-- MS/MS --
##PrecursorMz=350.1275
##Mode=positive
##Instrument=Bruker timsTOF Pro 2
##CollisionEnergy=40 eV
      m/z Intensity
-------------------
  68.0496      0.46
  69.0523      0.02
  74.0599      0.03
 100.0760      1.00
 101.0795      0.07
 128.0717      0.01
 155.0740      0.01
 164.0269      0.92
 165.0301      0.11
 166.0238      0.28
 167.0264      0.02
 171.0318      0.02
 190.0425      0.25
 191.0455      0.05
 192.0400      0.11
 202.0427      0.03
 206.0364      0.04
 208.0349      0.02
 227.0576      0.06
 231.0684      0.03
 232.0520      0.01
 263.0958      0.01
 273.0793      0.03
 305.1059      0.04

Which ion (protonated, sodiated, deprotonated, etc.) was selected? [M+H]+
Q: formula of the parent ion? C17H21ClN3O3+
Losses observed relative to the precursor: CH3NO (formamide (or NH3 + CO)) to 305.1059
Q: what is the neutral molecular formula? C17H20ClN3O3
How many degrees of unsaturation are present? 9
Present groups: amide, methoxy, benzene ring, indole, pyrrolidine, aryl chloride
Any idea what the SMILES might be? COC1CC(C(N)=O)N(C(=O)CCn2ccc3cc(Cl)ccc32)C1
